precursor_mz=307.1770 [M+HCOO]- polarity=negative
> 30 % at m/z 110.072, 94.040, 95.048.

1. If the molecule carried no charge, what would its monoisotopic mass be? 262.1794
2. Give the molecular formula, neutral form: C14H22N4O
3. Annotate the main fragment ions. 110.072 C5H8N3-, 94.040 C4H4N3-
4. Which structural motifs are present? amide
5. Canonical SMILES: CC(C)c1nncn1CCNC(=O)C1CC1C1CC1
6. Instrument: Bruker timsTOF Pro 2
7. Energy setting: 60 eV
8. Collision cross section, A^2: 251.8
